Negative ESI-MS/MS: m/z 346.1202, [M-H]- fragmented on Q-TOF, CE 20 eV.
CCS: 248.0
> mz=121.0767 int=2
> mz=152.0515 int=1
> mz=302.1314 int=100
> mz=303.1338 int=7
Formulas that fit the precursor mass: C17H18FN3O4 (-1.9 ppm), C17H21ClF3NO (+3.2 ppm), C18H14FN7 (-5.7 ppm); 75 CHNOPSFCl formulas within 10 ppm
Suggest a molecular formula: C17H18FN3O4
Note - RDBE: 10
Putative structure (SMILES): COc1ccc(C(NC(=O)c2n[nH]c3c2CCCC3)C(=O)O)cc1F
